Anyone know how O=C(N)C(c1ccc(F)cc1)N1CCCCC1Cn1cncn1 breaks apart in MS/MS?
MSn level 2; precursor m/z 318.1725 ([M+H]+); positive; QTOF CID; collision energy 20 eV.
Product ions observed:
strong (>30%): 249.140
medium (5-30%): 98.097 124.056 126.092 152.051 167.129 273.152 318.173
weak (<5%): 204.119 221.084
CCS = 170.1
